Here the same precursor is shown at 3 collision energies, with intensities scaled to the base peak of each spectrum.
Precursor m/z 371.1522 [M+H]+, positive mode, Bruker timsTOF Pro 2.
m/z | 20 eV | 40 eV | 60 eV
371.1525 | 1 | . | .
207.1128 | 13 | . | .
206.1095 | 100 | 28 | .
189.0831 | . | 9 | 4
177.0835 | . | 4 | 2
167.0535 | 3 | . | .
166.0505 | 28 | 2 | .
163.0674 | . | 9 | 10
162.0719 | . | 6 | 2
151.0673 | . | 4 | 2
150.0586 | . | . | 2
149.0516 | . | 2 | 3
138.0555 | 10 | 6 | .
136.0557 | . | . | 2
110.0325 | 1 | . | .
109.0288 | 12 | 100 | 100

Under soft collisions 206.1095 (C11H13FN3+) leads; under hard collisions 109.0288 (C6H5O2+) leads.
Product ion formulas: 206.1095 C11H13FN3+, 166.0505 C8H8NO3+, 163.0674 C9H8FN2+, 138.0555 C7H8NO2+, 109.0288 C6H5O2+
Candidate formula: C19H19FN4O3
Connectivity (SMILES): Cc1occc1C(=O)NCC(=O)N1CCN(c2cccc(F)c2C#N)CC1
Structure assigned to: N-{2-[4-(2-cyano-3-fluorophenyl)piperazin-1-yl]-2-oxoethyl}-2-methylfuran-3-carboxamide
